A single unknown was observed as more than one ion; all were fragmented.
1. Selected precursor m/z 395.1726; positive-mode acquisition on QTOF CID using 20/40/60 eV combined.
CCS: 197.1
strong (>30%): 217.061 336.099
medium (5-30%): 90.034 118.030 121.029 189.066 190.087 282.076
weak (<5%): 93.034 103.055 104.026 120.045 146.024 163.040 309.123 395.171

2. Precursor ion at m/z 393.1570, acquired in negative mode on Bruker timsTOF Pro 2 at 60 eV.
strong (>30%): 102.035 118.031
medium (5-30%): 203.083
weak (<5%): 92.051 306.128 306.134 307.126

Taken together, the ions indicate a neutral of 394.1653 from 395.1726 as [M+H]+, 394.1643 from 393.1570 as [M-H]-.
Best-fit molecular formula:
C21H22N4O4
Major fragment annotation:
from the [M-H]- precursor, 203.083 C11H11N2O2-; 118.031 C7H4NO-; 102.035 C7H4N-
Output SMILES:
CCCNC(=O)c1ccc(NC(=O)c2cccc(-c3nnc(COC)o3)c2)cc1
